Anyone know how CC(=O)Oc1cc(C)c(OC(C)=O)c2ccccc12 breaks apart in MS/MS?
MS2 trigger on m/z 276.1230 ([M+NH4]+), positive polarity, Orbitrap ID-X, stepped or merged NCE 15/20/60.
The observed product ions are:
mz,intensity,formula
43.0178,6,C2H3O+
91.0541,3,
128.0620,8,C10H8+
129.0698,58,C10H9+
131.0855,6,C10H11+
147.0805,10,C10H11O+
157.0649,80,C11H9O+
160.0519,25,
175.0756,92,C11H11O2+
217.0862,100,C13H13O3+
276.1233,12,
